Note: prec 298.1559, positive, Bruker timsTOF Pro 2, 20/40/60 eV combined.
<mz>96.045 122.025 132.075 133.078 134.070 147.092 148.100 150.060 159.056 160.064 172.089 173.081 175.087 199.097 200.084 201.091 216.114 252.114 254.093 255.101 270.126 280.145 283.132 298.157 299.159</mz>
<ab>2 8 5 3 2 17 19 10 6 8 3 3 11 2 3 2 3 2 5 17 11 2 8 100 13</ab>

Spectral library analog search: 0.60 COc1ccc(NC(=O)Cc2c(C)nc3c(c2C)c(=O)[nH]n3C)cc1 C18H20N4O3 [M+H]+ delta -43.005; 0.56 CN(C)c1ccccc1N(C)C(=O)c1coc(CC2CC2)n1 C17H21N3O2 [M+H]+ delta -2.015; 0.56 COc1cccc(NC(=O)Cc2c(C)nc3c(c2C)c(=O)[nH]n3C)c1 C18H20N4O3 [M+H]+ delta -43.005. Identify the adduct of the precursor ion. [M+H]+. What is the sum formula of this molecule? C17H19N3O2. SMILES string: C1(c2nc(C(=O)Nc3ccc4c(c3)N(C)CC4)co2)CCC1. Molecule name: 2-cyclobutyl-N-(1-methyl-2,3-dihydro-1H-indol-6-yl)-1,3-oxazole-4-carboxamide.
